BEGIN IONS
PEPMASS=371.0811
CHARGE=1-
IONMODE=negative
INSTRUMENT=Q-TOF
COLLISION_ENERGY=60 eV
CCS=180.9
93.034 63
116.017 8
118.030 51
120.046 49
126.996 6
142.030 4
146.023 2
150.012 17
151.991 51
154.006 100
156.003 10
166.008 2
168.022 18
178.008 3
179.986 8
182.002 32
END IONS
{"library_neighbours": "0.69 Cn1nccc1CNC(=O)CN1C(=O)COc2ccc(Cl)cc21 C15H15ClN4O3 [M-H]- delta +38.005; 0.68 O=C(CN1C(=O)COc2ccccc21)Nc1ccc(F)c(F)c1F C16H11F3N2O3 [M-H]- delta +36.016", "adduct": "[M-H]-", "candidate_formulas": "C19H17ClN2O4 (+1.9 ppm), C17H21FO4S2 (+5.0 ppm), C22H13FN2O3 (-7.1 ppm); 149 CHNOPSFCl formulas within 10 ppm", "formula": "C19H17ClN2O4", "groups": "amide, lactam, benzene ring, aryl chloride", "name": "2-(6-chloro-3-oxo-3,4-dihydro-2H-1,4-benzoxazin-4-yl)-N-(3,4-dihydro-2H-1-benzopyran-4-yl)acetamide", "smiles": "O=C(CN1C(=O)COc2ccc(Cl)cc21)NC1CCOc2ccccc21"}
